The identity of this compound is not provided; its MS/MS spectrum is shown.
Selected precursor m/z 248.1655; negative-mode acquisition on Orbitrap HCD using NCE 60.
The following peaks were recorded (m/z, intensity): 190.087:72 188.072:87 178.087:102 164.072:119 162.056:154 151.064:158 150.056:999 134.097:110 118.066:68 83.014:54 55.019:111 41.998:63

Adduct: [M-H]-
Neutral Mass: 249.1729
Precursor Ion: C15H22NO2-
Formula: C15H23NO2
Rdbe: 5
Smiles: CCCCc1c(CC=C(C)C)[nH]c(O)c(C)c1=O
